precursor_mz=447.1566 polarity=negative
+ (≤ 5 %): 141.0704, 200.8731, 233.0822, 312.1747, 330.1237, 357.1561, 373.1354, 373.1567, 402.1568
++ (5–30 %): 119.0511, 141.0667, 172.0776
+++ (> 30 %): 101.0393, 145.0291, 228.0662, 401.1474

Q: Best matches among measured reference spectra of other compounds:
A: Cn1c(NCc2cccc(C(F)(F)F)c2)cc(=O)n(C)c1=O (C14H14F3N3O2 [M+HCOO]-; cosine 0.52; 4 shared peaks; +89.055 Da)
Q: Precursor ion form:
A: [M+HCOO]-
Q: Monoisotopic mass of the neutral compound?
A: 402.1580
Q: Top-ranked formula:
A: C24H22N2O4
Q: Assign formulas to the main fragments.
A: 402.1568 C24H22N2O4-; 401.1474 C24H21N2O4-; 228.0662 C13H10NO3-; 172.0776 C11H10NO-; 145.0291 C9H5O2-; 119.0511 C8H7O-; 101.0393 C8H5-
Q: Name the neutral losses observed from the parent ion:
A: CH2O2 (formic acid from the adduct) to 401.1474
Q: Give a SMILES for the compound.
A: O=C(NC1CC1)c1ccc(CN(C(=O)c2cc3ccccc3c(=O)o2)C2CC2)cc1
Q: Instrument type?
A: Bruker timsTOF Pro 2
Q: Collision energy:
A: 40 eV
Q: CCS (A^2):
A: 207.1
